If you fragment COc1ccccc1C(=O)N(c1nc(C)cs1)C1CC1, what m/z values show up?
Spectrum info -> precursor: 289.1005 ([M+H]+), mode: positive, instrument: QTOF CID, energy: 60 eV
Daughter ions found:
77.0391 100
79.0548 5
92.0260 53
105.0339 6
120.0211 8
135.0443 37
Ion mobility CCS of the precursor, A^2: 161.6
